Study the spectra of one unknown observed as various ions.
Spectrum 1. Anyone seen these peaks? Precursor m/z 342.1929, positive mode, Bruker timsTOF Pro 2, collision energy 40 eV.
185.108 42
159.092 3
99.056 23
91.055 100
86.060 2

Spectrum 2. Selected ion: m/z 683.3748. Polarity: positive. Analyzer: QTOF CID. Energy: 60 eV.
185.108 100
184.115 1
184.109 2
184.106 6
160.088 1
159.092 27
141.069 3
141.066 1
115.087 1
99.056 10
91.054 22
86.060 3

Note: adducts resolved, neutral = 341.1856 from 342.1929 as [M+H]+; 341.1838 from 683.3748 as [2M+H]+.
Q: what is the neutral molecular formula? C18H23N5O2. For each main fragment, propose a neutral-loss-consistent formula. from the [2M+H]+ precursor, 185.108 C12H13N2+; 159.092 C10H11N2+; 99.056 C4H7N2O+; 91.054 C7H7+. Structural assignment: CC(NC(=O)N1CCNC(=O)CC1)c1cnn(Cc2ccccc2)c1.
